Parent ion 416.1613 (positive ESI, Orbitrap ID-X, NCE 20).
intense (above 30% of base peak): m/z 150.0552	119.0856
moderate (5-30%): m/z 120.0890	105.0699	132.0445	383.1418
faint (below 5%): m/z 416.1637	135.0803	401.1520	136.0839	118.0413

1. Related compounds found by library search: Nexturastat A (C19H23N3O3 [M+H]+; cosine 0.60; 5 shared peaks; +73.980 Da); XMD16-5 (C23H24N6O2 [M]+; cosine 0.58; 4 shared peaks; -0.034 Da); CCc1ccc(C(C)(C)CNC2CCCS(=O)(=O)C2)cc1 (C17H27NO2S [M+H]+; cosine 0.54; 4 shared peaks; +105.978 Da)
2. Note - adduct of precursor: [M+H]+
3. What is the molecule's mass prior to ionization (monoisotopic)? 415.1532
4. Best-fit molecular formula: C24H21N3O4
5. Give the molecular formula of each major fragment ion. 150.0552 C8H8NO2+; 132.0445 C8H6NO+; 105.0699 C8H9+
6. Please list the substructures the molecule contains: amide, benzene ring, pyrimidine
7. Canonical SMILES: O=C(NO)c1ccc(Cn2c(=O)n(CCc3ccccc3)c(=O)c3ccccc32)cc1
